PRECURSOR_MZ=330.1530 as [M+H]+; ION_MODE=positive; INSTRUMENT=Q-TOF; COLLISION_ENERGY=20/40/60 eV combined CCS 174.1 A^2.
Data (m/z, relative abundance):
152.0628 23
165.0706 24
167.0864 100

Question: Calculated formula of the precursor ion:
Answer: C19H24NO2S+
Question: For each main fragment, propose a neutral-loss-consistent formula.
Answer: 167.0864 C13H11+, 165.0706 C13H9+
Question: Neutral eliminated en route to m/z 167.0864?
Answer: C6H13NO2S
Question: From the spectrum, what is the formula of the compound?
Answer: C19H23NO2S
Question: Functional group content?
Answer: tertiary amine; benzene ring; piperidine
Question: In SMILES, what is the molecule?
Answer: CS(=O)(=O)C1CCCN(C(c2ccccc2)c2ccccc2)C1
